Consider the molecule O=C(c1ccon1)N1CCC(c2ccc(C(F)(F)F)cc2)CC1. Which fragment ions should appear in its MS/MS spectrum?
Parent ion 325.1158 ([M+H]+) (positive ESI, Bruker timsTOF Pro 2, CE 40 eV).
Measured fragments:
# Dominant (30-100%)
96.0088 [C4H2NO2+] / 159.0423 [C8H6F3+] / 165.0516 / 185.0578 [C10H8F3+] / 213.0893 [C12H12F3+]
# Intermediate (5-30%)
129.0705 / 144.0941 / 167.0675 / 173.0652 / 178.0611 / 193.0831 / 198.0656 [C11H9F3+] / 199.0735 [C11H10F3+] / 228.1001 [C12H13F3N+] / 256.0955 [C13H13F3NO+]
# Minor (0-5%)
125.0353 [C5H5N2O2+] / 127.0362 / 171.0425 [C9H6F3+] / 191.0676 / 211.0739 [C12H10F3+]
CCS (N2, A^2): 176.4
